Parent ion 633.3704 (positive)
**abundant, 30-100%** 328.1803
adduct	[2M+Na]+
formula	C17H24FN3O
instrument	Bruker timsTOF Pro 2
collision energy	20 eV
ccs	237.8
